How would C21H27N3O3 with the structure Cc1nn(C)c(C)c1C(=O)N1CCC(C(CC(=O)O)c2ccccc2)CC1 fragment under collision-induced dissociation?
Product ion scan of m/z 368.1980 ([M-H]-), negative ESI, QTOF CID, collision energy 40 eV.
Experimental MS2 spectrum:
strong (>30%): 109.077 [C6H9N2-] 220.145 [C12H18N3O-]
medium (5-30%): 122.048 [C6H6N2O-] 152.083 [C7H10N3O-] 159.117 [C12H15-] 218.131 [C12H16N3O-] 368.195 [C21H26N3O3-]
weak (<5%): 77.041 [C6H5-] 134.071 [C7H8N3-] 162.066 [C8H8N3O-] 175.085
